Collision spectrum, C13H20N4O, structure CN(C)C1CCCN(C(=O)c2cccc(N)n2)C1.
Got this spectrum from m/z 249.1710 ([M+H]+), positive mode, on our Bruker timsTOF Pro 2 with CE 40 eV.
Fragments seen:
93.045 [100];
121.040 [15];
204.114 [13];
150.067 [2]
